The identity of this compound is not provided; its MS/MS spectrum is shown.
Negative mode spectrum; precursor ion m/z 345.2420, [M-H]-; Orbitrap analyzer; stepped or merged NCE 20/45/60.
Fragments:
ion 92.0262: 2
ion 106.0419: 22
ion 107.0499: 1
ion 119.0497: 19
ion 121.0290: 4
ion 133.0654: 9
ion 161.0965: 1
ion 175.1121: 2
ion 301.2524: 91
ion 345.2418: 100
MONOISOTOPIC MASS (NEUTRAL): 346.2508
What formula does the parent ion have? C22H33O3-
Give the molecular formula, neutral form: C22H34O3
Equivalents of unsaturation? 6
Compound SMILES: C(CCC=CCCCCCC)CCCCc1cccc(O)c1C(=O)O
Can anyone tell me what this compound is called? Ginkgolic acid
Which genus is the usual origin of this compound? Ginkgo
